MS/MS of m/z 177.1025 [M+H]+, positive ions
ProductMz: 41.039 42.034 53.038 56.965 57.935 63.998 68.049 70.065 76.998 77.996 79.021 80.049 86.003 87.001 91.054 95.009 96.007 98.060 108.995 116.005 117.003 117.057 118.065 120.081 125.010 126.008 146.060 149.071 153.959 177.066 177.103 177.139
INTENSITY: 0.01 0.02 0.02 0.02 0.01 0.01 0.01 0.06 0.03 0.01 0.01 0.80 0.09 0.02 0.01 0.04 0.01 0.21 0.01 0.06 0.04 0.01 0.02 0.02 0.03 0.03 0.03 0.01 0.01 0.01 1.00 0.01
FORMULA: C10H12N2O
DIAGNOSTIC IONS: 70.065 = pyrrolinium (proline/pyrrolidine immonium)
SMILES: CN1C(=O)CCC1c1cccnc1
NAME: cotinine
INSTRUMENT: Orbitrap ID-X
COLLISION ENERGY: stepped or merged NCE 20/45/60
